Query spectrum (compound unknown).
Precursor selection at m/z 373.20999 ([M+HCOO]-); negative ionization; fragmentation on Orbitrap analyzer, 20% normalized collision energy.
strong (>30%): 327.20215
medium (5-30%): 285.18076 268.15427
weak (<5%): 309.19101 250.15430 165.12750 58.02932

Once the [M+HCOO]- adduct is accounted for, M = 373.20999 - 44.9982 = 328.2118 Da.
6 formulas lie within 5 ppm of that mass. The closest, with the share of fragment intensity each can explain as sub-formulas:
C12H29FN4O5 -1.3 ppm, 86%
C15H28N4O4 +2.2 ppm, 100%
C18H27F3N2 -2.6 ppm, 98%
C13H30F2N4OS +2.9 ppm, 94%
C10H29ClN8O2 +4.8 ppm, 98%
Preferred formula C15H28N4O4 -- +2.2 ppm, RDBE 4, strongest fragment support.
Explaining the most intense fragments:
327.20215 C15H27N4O4-, loss of formic acid from the adduct (CH2O2)
268.15427 C14H22NO4-, loss of C2H7N3O2
58.02932 C2H4NO-, loss of C14H25N3O5
The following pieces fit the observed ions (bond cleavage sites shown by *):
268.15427 *C1CC(C(=O)O)C(O)C1C(NC(C)=O)C(CC)CC
58.02932 *NC(C)=O
Structure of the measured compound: Peramivir, C15H28N4O4, C1(C(=O)O)CC(N=C(N)N)C(C(NC(C)=O)C(CC)CC)C1O.
